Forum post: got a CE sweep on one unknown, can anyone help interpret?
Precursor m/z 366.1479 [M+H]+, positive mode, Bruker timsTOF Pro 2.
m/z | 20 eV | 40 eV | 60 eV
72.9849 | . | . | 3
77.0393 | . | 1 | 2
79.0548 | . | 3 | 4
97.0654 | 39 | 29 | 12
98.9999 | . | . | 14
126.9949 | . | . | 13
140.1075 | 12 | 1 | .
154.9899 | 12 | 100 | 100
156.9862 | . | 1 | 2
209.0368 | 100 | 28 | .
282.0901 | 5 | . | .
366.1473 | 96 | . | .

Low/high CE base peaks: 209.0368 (C11H10ClO2+) / 154.9899 (C7H4ClO2+).
{"fragments": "209.0368 C11H10ClO2+; 154.9899 C7H4ClO2+; 140.1075 C8H14NO+; 126.9949 C6H4ClO+; 98.9999 C5H4Cl+; 97.0654 C6H9O+", "formula": "C19H24ClNO4", "name": "4-(2-chloro-4-cyclobutoxybenzoyl)-1,8-dioxa-4-azaspiro[5.5]undecane", "smiles": "O(c1ccc(C(=O)N2CCOC3(CCCOC3)C2)c(Cl)c1)C1CCC1"}
